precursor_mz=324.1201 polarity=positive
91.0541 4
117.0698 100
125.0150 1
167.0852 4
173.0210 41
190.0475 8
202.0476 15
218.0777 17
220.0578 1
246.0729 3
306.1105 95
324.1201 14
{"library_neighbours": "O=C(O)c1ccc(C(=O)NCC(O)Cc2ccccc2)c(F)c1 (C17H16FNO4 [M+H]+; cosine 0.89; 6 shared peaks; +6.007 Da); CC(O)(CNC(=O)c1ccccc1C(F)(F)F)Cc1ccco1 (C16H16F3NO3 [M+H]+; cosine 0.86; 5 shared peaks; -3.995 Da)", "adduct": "[M+H]+", "formula": "C17H16F3NO2", "precursor_ion": "C17H17F3NO2+", "fragments": "306.1105 C17H15F3NO+, 202.0476 C9H7F3NO+, 190.0475 C8H7F3NO+, 173.0210 C8H4F3O+, 117.0698 C9H9+", "neutral_losses": "H2O (water) to 306.1105", "smiles": "O=C(NCC(O)Cc1ccccc1)c1cccc(C(F)(F)F)c1", "instrument": "Orbitrap ID-X", "collision_energy": "NCE 20"}
